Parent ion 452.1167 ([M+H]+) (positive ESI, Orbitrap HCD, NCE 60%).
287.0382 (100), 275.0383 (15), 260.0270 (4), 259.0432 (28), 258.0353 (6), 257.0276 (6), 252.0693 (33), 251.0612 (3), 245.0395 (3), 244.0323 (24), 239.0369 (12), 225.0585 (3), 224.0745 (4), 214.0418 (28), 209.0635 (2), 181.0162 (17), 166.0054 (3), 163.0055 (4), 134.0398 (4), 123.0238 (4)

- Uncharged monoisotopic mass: 451.1099
- Formula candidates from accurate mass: C16H29Cl2FNO6P (+0.1 ppm), C24H19ClFN3O3 (-1.1 ppm), C14H19F6N5O3S (-4.1 ppm), C22H18ClF4N3O (+4.4 ppm); 141 CHNOPSFCl formulas within 5 ppm
- So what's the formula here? C24H19ClFN3O3
- Annotation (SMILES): n1(CC(=O)Nc2ccccc2OCC)c(=O)nc(-c2ccccc2F)c2cc(Cl)ccc21
